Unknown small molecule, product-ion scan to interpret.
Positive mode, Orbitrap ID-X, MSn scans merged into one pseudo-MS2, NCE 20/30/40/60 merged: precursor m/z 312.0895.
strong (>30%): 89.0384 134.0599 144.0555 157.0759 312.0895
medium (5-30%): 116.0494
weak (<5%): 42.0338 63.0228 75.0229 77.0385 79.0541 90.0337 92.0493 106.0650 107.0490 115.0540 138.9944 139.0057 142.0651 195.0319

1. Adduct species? [M+H]+
2. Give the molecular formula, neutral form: C17H14ClN3O
3. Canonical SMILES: CC(=NNC(=O)c1ccc(Cl)cc1)c1ccc2[nH]ccc2c1
